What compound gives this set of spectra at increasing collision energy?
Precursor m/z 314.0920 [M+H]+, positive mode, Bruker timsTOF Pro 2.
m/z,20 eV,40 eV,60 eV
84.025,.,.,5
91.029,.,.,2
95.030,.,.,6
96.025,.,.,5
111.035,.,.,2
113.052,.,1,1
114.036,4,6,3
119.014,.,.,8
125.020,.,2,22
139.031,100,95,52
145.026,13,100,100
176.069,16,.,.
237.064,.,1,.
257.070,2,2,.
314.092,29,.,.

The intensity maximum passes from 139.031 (C6H4FN2O+) at low energy to 145.026 (C7H4F3+) at high energy.
What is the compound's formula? C14H11F4N3O. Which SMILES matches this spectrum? CN(Cc1cc(F)c(F)c(F)c1)C(=O)Nc1ccncc1F. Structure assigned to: 1-(3-fluoropyridin-4-yl)-3-methyl-3-[(3,4,5-trifluorophenyl)methyl]urea.
